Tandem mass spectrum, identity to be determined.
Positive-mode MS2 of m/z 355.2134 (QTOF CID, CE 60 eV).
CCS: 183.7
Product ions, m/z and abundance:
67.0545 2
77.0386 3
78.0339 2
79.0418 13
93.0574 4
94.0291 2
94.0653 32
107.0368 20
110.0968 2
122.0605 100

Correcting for [M+H]+, the parent compound comes out at 355.2134 - 1.0073 = 354.2061 Da.
Formula: C20H26N4O2, +1.5 ppm, RDBE 10 (one of 41 candidates at 10 ppm).
Main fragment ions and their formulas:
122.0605 C7H8NO+, loss of C13H19N3O
94.0653 C6H8N+, loss of C14H19N3O2
93.0574 C6H7N+, loss of C14H20N3O2
79.0418 C5H5N+, loss of C15H22N3O2
77.0386 C6H5+, loss of C14H22N4O2
Interpreted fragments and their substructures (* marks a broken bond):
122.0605 *C(=O)c1cc[nH]c1CC
94.0653 *c1cc[nH]c1CC
93.0574 *c1cc[nH]c1CC
79.0418 *Cc1[nH]ccc1*
The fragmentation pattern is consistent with C(C)c1[nH]ccc1C(=O)N1CC2CCCC2(c2nc(CC3CC3)no2)C1, formula C20H26N4O2.
